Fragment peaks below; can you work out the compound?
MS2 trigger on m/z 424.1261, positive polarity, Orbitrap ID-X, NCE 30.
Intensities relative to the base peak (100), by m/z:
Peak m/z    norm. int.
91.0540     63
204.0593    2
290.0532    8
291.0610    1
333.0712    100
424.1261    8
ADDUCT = [M+H]+
FORMULA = C21H21N5OS2
NAME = 1-{[5-(3-amino-4,6-dimethylthieno[2,3-b]pyridin-2-yl)-4-benzyl-4H-1,2,4-triazol-3-yl]sulfanyl}acetone
SMILES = CC(=O)CSc1nnc(-c2sc3nc(C)cc(C)c3c2N)n1Cc1ccccc1
